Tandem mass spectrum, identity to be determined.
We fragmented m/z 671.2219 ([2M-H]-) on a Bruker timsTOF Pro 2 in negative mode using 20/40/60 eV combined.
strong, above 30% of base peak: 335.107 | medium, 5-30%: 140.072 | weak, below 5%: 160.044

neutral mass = 336.1144
precursor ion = C32H39N4O8S2-
fragments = 335.107 C16H19N2O4S-; 140.072 C7H10NO2-
formula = C16H20N2O4S
rdbe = 8
groups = carboxylic acid, sulfonamide, benzene ring, pyrrolidine
smiles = N1(S(=O)(=O)N2CCc3ccccc3C2)C2CCC1C(C(=O)O)C2
